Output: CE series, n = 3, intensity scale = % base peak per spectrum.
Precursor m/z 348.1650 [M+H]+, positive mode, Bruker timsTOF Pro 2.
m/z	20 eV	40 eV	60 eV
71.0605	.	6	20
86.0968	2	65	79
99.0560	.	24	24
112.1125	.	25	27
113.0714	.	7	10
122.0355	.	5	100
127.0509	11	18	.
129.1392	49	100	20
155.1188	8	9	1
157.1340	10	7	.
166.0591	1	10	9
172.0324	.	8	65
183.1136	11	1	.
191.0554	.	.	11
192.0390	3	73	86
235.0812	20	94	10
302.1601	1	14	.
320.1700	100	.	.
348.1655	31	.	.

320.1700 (C13H21F3N5O+) dominates at low energy and 122.0355 (C5H4N3O+) at high energy.
Formula: C14H20F3N5O2
Smiles: CC(C)CC1C(=O)NCCN1C(=O)Nc1ccn(CC(F)(F)F)n1
